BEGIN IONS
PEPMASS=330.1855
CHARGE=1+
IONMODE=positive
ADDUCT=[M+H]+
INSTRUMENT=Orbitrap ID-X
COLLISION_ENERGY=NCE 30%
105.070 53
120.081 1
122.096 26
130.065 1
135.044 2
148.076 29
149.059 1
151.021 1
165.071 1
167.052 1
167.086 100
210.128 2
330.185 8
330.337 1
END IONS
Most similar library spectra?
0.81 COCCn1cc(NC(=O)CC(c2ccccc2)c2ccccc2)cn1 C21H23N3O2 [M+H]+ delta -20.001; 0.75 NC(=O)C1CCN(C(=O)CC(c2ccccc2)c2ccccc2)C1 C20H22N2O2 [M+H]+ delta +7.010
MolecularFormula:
C23H23NO
Which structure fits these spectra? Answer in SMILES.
O=C(CC(c1ccccc1)c1ccccc1)NCCc1ccccc1
Assigned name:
3,3-diphenyl-N-(2-phenylethyl)propanamide
